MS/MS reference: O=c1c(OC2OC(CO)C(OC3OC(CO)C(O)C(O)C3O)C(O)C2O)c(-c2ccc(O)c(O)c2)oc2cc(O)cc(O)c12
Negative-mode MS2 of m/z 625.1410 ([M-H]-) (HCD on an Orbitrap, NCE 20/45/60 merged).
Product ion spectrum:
107.0140=2.9%(C6H3O2-) 151.0037=15.7%(C7H3O4-) 163.0038=3.3%(C8H3O4-) 178.9986=7.5% 227.0345=2.8%
243.0291=9.6% 254.0211=2.7%(C14H6O5-) 255.0289=28.9%(C14H7O5-) 271.0237=59.5%(C14H7O6-) 300.0260=100.0%(C15H8O7-)
301.0339=26.7%(C15H9O7-) 625.1409=5.4%(C27H29O17-)
